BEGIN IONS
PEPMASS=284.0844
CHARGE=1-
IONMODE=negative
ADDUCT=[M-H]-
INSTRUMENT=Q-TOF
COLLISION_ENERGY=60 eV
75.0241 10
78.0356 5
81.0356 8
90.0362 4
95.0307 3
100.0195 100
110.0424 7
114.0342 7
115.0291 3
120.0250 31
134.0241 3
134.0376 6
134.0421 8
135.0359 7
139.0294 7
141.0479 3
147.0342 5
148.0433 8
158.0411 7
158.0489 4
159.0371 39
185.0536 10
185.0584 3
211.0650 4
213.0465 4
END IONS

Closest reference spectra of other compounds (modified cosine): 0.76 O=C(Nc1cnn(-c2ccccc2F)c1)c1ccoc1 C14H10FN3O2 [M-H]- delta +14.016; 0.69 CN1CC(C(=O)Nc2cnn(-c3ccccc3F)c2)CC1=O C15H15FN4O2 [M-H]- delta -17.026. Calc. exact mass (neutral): 285.0914. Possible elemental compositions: C15H12FN3O2 (+1.1 ppm), C10H15N5O3S (+7.4 ppm), C8H17F2N5S2 (+8.2 ppm), C11H18ClF2NO3 (-9.3 ppm); 31 CHNOPSFCl formulas within 10 ppm. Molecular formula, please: C15H12FN3O2. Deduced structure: Cc1occc1C(=O)Nc1cnn(-c2ccccc2F)c1.
